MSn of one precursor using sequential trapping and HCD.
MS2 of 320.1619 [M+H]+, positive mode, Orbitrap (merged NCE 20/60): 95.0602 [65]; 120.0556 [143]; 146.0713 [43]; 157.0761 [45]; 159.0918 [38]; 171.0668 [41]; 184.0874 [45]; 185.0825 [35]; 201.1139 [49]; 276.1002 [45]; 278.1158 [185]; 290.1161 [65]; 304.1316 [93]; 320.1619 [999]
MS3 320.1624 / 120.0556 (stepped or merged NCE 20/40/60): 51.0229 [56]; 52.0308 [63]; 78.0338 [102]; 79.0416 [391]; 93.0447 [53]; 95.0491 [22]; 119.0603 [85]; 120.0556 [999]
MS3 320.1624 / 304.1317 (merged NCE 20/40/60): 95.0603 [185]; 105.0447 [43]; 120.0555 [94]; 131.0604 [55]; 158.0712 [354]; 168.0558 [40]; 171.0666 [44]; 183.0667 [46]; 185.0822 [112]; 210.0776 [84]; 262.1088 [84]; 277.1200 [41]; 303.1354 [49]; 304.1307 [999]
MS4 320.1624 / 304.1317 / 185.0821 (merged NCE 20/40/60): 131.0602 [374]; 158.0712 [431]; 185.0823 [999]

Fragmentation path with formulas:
C17H18N7+, minus C11H12N4 gives C6H6N3+
C17H18N7+, minus CH4 gives C16H14N7+
{"formula": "C17H17N7", "smiles": "Nc1ncc(-c2ccnc(Nc3ccncc3)n2)c(CC2CC2)n1", "name": "Pik-iii"}
